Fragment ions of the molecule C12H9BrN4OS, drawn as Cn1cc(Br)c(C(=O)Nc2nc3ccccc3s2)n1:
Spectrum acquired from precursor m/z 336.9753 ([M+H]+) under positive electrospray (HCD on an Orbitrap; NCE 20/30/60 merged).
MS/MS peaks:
strong (>30%): 186.9501 336.9753
medium (5-30%): 80.0367 318.9650
weak (<5%): 131.9442 152.0164
